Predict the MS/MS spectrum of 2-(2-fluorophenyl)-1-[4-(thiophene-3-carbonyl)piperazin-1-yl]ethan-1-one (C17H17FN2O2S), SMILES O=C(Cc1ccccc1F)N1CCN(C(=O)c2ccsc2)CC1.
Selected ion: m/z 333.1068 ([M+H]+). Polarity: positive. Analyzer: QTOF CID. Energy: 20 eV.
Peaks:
| 109.0449 | 4 | = C7H6F+
| 110.9906 | 100 |
| 112.9859 | 6 |
| 197.0747 | 44 | = C9H13N2OS+
| 199.0714 | 3 |
| 333.1069 | 32 | = C17H18FN2O2S+
